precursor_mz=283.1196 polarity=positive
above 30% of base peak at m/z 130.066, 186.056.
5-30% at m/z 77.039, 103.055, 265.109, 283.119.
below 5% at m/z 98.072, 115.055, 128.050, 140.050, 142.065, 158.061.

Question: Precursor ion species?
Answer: [M+H]+
Question: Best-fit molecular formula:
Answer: C15H14N4O2
Question: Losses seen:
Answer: H2O (water) to 265.109
Question: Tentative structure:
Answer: Cc1c(C(=O)Nc2cnn(C)c2)c(O)nc2ccccc12
Question: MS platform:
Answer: Bruker timsTOF Pro 2
Question: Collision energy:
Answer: 20/40/60 eV combined
Question: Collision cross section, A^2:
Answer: 167.9
